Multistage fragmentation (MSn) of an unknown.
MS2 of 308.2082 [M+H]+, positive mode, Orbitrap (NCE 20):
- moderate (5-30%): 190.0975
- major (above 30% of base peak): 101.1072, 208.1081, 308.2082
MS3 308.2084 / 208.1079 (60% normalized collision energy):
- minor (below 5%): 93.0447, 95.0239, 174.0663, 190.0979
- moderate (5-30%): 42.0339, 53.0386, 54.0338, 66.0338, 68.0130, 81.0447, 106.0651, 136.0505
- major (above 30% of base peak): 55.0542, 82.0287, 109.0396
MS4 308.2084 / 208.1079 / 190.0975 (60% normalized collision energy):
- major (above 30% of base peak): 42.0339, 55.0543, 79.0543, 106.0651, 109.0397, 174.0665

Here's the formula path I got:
C15H26N5O2+, minus C5H12N2 gives C10H14N3O2+, minus H2O gives C10H12N3O+
formula: C15H25N5O2
smiles: COc1nccc(C(=O)NCC(C)(C)N2CCN(C)CC2)n1
